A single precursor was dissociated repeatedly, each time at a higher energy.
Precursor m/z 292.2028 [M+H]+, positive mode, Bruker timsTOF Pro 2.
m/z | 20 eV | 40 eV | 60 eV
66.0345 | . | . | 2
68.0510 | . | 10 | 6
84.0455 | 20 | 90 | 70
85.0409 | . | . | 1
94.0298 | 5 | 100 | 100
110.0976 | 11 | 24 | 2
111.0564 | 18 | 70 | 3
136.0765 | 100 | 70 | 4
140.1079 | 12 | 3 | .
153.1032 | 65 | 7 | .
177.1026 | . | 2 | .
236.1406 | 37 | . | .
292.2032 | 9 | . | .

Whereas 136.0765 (C8H10NO+) is the most intense fragment under gentle conditions, 94.0298 (C5H4NO+) prevails under harsh ones.
formula: C16H25N3O2
smiles: CC(C)n1cccc1C(=O)NC1CC(=O)N(C(C)(C)C)C1
